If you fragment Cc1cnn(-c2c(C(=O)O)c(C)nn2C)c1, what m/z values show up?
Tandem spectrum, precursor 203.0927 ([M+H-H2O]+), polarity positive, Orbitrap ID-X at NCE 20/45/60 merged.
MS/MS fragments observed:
Big peaks, 30-100%: m/z 203.093
Mid-size peaks, 5-30%: m/z 42.034	81.021
Small peaks, 0-5%: m/z 69.045	80.013	80.049	148.087	175.098
